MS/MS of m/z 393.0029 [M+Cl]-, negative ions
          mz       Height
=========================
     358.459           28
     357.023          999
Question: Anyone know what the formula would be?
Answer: C13H15ClN4O2S2
Question: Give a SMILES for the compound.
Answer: O=S(=O)(NC1CCN(c2ncc(Cl)cn2)CC1)c1cccs1
Question: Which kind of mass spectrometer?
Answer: Bruker timsTOF Pro 2
Question: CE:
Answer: 20 eV
Question: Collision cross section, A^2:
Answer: 201.7
